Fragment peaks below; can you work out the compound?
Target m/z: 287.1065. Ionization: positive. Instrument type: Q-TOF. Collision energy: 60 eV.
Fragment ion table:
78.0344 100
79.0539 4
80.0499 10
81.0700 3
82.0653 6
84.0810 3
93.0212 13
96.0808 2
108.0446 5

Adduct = [M+H]+
Formula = C12H18N2O4S
Smiles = C1CCC(C)(CO)N1S(=O)(=O)c1cccnc1OC
